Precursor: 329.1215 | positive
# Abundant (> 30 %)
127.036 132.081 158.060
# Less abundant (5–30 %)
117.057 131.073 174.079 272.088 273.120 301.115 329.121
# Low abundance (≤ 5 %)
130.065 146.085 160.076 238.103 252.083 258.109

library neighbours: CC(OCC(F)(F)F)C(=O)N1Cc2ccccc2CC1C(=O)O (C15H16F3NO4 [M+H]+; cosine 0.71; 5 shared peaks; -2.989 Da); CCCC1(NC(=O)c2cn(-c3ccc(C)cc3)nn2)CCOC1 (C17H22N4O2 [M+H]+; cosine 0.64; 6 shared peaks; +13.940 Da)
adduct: [M+H]+
candidate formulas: C17H14F2N4O (+2.0 ppm), C9H18F2N6O3S (+4.0 ppm), C12H14F6N4 (+6.0 ppm); 61 CHNOPSFCl formulas within 10 ppm
formula: C17H14F2N4O
fragments: 127.036 C7H5F2+
smiles: Cc1cccc(-n2cc(C(=O)NCc3cc(F)ccc3F)nn2)c1
instrument: Bruker timsTOF Pro 2
collision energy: 20 eV
ccs: 182.9
